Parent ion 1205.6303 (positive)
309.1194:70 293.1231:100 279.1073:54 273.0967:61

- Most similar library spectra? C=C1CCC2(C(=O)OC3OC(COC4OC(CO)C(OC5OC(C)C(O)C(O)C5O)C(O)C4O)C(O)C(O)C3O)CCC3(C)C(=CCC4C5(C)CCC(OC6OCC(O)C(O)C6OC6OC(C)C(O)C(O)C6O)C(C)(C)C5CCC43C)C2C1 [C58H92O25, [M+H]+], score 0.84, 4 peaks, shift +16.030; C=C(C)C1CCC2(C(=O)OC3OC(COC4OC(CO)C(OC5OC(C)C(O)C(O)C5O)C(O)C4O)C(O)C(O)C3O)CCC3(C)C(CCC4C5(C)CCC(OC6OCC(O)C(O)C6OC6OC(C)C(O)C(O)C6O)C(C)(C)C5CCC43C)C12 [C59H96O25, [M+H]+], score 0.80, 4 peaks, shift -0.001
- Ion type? [M+H]+
- What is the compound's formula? C59H96O25
- Assign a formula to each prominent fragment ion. 309.1194 C12H21O9+; 293.1231 C12H21O8+; 273.0967 C12H17O7+
- Going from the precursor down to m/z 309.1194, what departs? C47H76O16
- Which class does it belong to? Lipids and lipid-like molecules / Prenol lipids
- Can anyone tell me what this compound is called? Hederasaponin B
- Candidate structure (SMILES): CC1OC(OC2C(CO)OC(OCC3OC(OC(=O)C45CCC(C)(C)CC4C4=CCC6C7(C)CCC(OC8OCC(O)C(O)C8OC8OC(C)C(O)C(O)C8O)C(C)(C)C7CCC6(C)C4(C)CC5)C(O)C(O)C3O)C(O)C2O)C(O)C(O)C1O
- Found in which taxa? Hedera helix, Eleutherococcus senticosus, Anemone flaccida and others
- Instrument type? Orbitrap ID-X
- Which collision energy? NCE 15
